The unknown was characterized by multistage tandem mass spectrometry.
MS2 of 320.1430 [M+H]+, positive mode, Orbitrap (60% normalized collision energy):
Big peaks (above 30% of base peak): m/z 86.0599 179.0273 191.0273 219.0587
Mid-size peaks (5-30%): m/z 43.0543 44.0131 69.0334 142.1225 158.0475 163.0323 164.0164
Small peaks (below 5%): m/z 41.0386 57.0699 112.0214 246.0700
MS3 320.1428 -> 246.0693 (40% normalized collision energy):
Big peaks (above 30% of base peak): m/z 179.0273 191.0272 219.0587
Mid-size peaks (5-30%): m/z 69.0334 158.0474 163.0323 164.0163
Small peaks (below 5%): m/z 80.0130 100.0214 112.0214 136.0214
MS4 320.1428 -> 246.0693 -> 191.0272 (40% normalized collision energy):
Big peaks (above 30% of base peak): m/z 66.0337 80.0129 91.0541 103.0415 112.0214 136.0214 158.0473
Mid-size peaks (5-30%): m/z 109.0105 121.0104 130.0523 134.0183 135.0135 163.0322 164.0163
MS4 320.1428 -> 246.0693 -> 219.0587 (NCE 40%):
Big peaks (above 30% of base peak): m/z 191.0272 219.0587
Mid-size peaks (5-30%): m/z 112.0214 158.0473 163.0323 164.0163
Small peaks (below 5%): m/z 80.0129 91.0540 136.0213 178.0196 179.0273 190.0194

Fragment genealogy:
C16H22N3O2S+ -(C4H10O)-> C12H12N3OS+ -(C3H5N)-> C9H7N2OS+
C16H22N3O2S+ -(C4H10O)-> C12H12N3OS+ -(CHN)-> C11H11N2OS+
Formula: C16H21N3O2S
Smiles: C(C)C(C)NC(=O)CCCn1nc(-c2cccs2)ccc1=O
